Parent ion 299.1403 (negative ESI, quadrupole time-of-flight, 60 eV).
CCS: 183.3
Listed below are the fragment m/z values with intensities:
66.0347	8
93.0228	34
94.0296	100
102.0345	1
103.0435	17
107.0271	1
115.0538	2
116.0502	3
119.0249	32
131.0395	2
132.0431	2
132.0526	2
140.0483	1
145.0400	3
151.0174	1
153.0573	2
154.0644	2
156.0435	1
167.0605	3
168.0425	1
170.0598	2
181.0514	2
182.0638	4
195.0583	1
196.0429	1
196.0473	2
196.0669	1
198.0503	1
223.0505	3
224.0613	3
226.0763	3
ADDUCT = [M-H]-
PRECURSOR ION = C17H19N2O3-
FRAGMENTS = 119.0249 C6H3N2O-, 94.0296 C5H4NO-, 93.0228 C5H3NO-
FORMULA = C17H20N2O3
SMILES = CC(C)(C)OCc1ccc(NC(=O)c2cc[nH]c(=O)c2)cc1
